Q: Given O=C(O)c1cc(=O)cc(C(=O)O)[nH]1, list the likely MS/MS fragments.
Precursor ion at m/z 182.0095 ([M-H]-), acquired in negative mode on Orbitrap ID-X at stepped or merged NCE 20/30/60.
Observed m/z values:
[182.009=132 138.019=916 94.029=999 68.014=72 66.034=55 65.998=30 52.019=36 41.998=40 41.003=83]
